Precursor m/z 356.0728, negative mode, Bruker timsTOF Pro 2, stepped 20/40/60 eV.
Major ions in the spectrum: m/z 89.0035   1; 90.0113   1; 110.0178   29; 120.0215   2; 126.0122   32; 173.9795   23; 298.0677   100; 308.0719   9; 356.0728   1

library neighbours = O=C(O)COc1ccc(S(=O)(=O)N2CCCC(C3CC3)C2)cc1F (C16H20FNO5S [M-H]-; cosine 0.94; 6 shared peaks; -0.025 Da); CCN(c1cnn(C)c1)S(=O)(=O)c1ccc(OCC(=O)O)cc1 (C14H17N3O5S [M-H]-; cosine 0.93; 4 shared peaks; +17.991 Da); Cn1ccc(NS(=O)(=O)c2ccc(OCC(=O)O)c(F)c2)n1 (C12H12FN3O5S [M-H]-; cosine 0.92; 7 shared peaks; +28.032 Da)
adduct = [M-H]-
neutral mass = 357.0795
formula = C14H16FN3O5S
fragments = 298.0677 C12H13FN3O3S-; 126.0122 C4H4N3S-
groups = carboxylic acid, sulfonamide, benzene ring, pyrazole, aryl fluoride
smiles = CCN(c1cnn(C)c1)S(=O)(=O)c1ccc(OCC(=O)O)c(F)c1
